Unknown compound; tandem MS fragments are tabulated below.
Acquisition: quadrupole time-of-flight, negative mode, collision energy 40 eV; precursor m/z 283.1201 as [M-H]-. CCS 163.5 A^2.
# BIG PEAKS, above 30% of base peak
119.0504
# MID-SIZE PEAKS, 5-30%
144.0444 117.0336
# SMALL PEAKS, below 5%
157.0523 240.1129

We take [M-H]-, so the intact neutral weighs 283.1201 + 1.0073 = 284.1274 Da.
Of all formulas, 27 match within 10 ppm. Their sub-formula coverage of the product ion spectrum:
C15H16N4O2 +0.2 ppm, 100%
C8H16N10S -2.2 ppm, 97%
C14H20O6 +4.9 ppm, 97%
C8H13FN10O +5.6 ppm, 100%
C11H12N10 +9.6 ppm, 97%
Result: C15H16N4O2 (+0.2 ppm, RDBE 10). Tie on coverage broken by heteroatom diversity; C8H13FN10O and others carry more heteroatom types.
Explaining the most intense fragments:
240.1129 C14H14N3O-, loss of isocyanic acid (CHNO)
157.0523 C8H5N4-, loss of C7H10O2
144.0444 C9H6NO-, loss of C6H9N3O
119.0504 C8H7O-, loss of C7H8N4O
117.0336 C8H5O-, loss of C7H10N4O
Substructures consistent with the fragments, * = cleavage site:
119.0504 *C1Cc2ccccc2O1
117.0336 *C1Cc2ccccc2O1
The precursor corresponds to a C15H16N4O2 species with structure O=C(NCc1nnc2n1CCC2)C1Cc2ccccc2O1.
